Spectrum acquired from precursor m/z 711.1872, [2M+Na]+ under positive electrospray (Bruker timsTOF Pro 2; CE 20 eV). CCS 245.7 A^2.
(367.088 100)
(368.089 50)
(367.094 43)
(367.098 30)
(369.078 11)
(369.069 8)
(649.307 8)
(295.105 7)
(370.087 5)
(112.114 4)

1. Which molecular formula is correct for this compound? C15H18F2N2O3S
2. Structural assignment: C=CCCC(=O)N1CCN(S(=O)(=O)c2ccc(F)cc2F)CC1
